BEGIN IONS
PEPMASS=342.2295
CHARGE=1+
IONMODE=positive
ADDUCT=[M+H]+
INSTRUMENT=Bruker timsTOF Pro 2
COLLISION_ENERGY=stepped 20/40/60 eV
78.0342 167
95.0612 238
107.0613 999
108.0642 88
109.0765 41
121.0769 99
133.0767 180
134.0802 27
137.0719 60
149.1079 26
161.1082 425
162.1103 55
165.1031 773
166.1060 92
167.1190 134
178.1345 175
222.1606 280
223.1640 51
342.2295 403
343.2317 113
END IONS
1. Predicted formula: C19H27N5O
2. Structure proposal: Cn1cc(C2OCCCC2NC2CCN(c3ccccn3)CC2)cn1
3. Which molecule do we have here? N-[(2R,3S)-2-(1-methyl-1H-pyrazol-4-yl)oxan-3-yl]-1-(pyridin-2-yl)piperidin-4-amine
